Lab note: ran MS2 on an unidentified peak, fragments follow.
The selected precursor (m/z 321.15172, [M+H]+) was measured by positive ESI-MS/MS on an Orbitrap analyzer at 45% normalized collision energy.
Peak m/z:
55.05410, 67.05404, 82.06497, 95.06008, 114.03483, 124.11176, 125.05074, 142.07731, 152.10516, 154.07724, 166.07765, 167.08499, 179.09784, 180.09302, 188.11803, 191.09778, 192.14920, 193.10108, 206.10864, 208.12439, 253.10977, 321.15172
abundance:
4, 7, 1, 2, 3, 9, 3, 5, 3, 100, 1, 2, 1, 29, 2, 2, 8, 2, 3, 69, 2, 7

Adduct [M+H]+ -> M = 321.15172 - 1.0073 = 320.1444 Da
Formula: C16H18F2N4O, -1.3 ppm, RDBE 9 (one of 20 candidates at 5 ppm).
Top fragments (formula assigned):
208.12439 C11H15FN3+, loss of C5H4FNO
192.14920 C11H18N3+, loss of C5HF2NO
180.09302 C9H11FN3+, loss of C7H8FNO
154.07724 C7H9FN3+, loss of C9H10FNO
142.07731 C6H9FN3+, loss of C10H10FNO
67.05404 C5H7+, loss of C11H12F2N4O
55.05410 C4H7+, loss of C12H12F2N4O
Candidate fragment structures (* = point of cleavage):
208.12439 *CC1CCN(c2ncnc(CC)c2F)C1
192.14920 *CC1CCN(c2ncnc(CC)c2*)C1
142.07731 *N(*)c1ncnc(CC)c1F
The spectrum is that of 4-ethyl-5-fluoro-6-(3-{[(5-fluoropyridin-2-yl)oxy]methyl}pyrrolidin-1-yl)pyrimidine, C16H18F2N4O, SMILES C1CC(COc2ccc(F)cn2)CN1c1ncnc(CC)c1F.
